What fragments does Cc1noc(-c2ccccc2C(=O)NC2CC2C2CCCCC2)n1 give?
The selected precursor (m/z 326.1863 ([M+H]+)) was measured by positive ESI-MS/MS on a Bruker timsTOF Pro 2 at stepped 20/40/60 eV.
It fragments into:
90.034(7.4)|102.034(13.4)|130.029(32.2)|
131.061(3.4)|187.052(100.0)|326.188(2.6)
CCS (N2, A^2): 184.1
